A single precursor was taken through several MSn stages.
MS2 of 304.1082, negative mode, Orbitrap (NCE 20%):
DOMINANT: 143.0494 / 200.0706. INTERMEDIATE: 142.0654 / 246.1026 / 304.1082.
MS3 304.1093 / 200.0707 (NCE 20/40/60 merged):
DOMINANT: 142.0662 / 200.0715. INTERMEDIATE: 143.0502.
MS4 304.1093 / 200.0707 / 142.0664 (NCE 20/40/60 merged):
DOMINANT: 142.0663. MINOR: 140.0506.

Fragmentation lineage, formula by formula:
C18H14N3O2-, minus C6H4N2 gives C12H10NO2-, minus C2H2O2 gives C10H8N-
1. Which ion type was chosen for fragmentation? [M-H]-
2. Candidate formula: C18H15N3O2
3. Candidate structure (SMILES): O=C(COc1cccc2ccccc12)NN=Cc1cccnc1
4. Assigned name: 2-(1-Naphthyloxy)-N'-(3-pyridylmethylene)acethydrazide
